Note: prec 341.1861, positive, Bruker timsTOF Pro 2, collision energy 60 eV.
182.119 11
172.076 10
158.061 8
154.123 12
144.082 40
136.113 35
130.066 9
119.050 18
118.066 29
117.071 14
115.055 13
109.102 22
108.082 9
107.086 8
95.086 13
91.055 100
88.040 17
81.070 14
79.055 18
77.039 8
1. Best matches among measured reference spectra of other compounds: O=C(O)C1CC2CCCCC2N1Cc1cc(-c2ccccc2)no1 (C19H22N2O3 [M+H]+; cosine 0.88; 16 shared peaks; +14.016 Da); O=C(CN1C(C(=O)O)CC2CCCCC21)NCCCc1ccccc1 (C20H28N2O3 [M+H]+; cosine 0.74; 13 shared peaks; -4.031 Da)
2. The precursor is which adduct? [M+H]+
3. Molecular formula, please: C20H24N2O3
4. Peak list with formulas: 144.082 C10H10N+; 136.113 C9H14N+; 119.050 C8H7O+; 118.066 C8H8N+; 109.102 C8H13+; 91.055 C7H7+; 88.040 C3H6NO2+; 79.055 C6H7+
5. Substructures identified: carboxylic acid, tertiary amine, benzene ring, pyrrolidine
6. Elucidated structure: Cc1ccc(-c2cc(CN3C(C(=O)O)CC4CCCCC43)on2)cc1
